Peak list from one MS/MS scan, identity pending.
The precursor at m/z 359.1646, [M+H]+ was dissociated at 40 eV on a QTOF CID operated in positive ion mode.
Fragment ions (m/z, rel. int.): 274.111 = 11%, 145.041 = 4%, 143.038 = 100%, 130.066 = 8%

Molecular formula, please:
C19H23ClN4O
Proposed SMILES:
Cc1c(Cl)c(CN2Cc3ccccc3CC2C(=O)NC2CC2)nn1C
